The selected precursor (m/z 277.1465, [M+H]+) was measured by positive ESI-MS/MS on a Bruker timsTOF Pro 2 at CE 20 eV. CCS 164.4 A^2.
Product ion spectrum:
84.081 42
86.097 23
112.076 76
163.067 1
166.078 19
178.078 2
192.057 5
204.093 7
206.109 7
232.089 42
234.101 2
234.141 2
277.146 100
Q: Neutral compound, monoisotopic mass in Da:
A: 276.1386
Q: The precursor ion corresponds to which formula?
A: C14H18FN4O+
Q: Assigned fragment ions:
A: 232.089 C12H11FN3O+; 112.076 C6H10NO+; 84.081 C5H10N+
Q: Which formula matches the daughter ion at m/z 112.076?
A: C6H10NO+
Q: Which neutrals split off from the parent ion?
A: C2H7N (dimethylamine or ethylamine) to 232.089
Q: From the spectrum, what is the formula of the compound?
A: C14H17FN4O
Q: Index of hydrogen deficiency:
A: 8
Q: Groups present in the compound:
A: amide, tertiary amine, benzene ring, imidazole, aryl fluoride
Q: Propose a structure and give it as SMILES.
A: CN(C)C1(C(=O)Nc2nc3cc(F)ccc3n2C)CC1
